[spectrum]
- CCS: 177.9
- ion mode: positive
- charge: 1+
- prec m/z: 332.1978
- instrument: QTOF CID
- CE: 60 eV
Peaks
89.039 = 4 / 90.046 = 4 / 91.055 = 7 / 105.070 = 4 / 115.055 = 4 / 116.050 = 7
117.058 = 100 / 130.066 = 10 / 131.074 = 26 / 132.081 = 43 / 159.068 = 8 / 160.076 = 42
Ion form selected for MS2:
[M+H]+
If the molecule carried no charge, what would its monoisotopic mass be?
331.1896
PRECURSOR_FORMULA:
C18H26N3O3+
Give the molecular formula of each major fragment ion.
160.076 C10H10NO+; 132.081 C9H10N+; 131.074 C9H9N+; 130.066 C9H8N+; 117.058 C8H7N+
Annotation, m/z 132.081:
C9H10N+
Interpret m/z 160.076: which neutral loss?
C8H16N2O2
MolecularFormula:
C18H25N3O3
Unsaturation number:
8
Which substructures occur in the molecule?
amide; alcohol; pyridine; piperidine
Output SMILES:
CNC(=O)CC1(O)CCCN(C(=O)c2ccc(C)nc2C2CC2)C1
